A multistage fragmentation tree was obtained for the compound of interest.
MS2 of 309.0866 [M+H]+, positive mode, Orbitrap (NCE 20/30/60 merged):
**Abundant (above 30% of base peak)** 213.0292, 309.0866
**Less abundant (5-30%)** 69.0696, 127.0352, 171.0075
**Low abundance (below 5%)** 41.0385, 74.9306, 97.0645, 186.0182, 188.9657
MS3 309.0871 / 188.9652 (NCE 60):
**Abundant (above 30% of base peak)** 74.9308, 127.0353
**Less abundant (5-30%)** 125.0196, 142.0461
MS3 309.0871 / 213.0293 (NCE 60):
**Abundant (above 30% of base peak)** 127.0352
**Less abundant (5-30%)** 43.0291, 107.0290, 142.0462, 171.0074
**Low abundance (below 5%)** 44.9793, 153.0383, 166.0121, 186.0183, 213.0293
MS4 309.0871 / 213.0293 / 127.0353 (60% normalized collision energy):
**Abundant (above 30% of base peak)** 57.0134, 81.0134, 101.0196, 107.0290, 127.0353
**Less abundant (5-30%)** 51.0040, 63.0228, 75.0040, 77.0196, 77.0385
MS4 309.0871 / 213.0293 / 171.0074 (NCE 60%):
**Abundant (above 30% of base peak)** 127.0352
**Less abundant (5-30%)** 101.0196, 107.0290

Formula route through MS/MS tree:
C15H15F2N2OS+, minus C6H8O gives C9H7F2N2S+, minus CH2N2 gives C8H5F2S+
Q: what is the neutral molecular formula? C15H14F2N2OS
Propose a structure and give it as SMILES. O=C(Nc1nc(-c2ccc(F)cc2F)cs1)C1CCCC1
